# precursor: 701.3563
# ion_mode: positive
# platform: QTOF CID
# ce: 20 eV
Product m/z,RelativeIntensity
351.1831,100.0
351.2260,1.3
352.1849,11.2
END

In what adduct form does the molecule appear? [2M+H]+
What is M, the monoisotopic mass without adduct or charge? 350.1743
What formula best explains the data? C20H22N4O2
